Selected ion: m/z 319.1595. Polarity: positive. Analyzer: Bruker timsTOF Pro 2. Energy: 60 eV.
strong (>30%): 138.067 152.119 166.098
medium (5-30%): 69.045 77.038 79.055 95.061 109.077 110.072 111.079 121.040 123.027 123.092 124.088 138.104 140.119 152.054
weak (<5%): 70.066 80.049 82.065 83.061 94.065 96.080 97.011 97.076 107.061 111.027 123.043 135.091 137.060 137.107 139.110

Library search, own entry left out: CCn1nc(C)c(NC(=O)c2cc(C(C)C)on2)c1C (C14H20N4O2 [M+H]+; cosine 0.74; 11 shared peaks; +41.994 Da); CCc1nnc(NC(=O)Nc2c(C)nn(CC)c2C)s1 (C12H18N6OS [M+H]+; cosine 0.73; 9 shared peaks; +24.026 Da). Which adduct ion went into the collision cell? [M+H]+. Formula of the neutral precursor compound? C16H22N4OS. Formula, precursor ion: C16H23N4OS+. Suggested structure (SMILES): CCn1nc(C)c(NC(=O)CN2CCc3sccc3C2)c1C. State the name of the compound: N-(1-ethyl-3,5-dimethyl-1H-pyrazol-4-yl)-2-{4H,5H,6H,7H-thieno[3,2-c]pyridin-5-yl}acetamide.
